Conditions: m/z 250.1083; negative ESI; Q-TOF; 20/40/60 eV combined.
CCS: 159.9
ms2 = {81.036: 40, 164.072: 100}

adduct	[M-H]-
neutral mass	251.1158
candidate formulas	C13H17NO4 (-0.7 ppm), C7H18N5O3P (+3.4 ppm), C11H22FNS2 (-8.7 ppm); 10 CHNOPSFCl formulas within 10 ppm
formula	C13H17NO4
fragments	164.072 C9H10NO2-, 81.036 C5H5O-
smiles	Cc1ccoc1C(=O)N(CC(C)C(=O)O)C1CC1
